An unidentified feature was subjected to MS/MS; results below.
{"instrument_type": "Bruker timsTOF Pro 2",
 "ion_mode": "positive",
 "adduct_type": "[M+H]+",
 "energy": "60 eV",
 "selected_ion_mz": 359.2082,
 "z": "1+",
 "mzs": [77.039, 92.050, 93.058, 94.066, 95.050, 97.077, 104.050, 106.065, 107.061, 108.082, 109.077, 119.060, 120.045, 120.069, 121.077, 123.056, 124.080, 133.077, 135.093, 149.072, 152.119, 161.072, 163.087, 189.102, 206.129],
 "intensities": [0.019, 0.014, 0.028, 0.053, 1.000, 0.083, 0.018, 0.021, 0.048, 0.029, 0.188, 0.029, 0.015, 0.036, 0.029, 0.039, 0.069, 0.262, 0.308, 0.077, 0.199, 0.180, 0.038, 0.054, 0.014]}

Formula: C19H26N4O3
Smiles: CCN1C(=O)CC(C(=O)N(C)Cc2occc2C)C1c1cnn(C)c1C
